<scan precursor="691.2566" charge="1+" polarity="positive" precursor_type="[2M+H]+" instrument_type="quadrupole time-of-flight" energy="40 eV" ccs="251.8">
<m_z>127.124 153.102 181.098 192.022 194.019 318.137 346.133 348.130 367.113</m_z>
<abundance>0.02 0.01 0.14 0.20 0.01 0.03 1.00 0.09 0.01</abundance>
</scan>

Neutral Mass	345.1244
Formula	C18H20ClN3O2
Precursor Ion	C36H41Cl2N6O4+
Smiles	C1(=O)CN(C(=O)c2c(C)[nH]c3ccc(Cl)cc23)C2CCCCC2N1
